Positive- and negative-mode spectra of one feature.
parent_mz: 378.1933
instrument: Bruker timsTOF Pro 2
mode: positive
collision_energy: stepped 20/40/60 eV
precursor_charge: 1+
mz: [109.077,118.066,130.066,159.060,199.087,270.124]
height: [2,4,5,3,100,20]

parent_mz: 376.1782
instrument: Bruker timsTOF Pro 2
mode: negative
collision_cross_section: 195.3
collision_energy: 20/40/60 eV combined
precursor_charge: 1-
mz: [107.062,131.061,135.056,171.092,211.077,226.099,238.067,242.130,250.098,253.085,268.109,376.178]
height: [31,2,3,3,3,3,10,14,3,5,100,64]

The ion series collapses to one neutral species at 377.1860 from 378.1933 as [M+H]+, 377.1855 from 376.1782 as [M-H]-.
FORMULA	C21H23N5O2
FRAGMENTS	from the [M+H]+ precursor, 270.124 C15H16N3O2+; 199.087 C12H11N2O+
SMILES	Cc1ccnc(NC(=O)CN(C)C(=O)c2c(C)nn(-c3ccccc3)c2C)c1
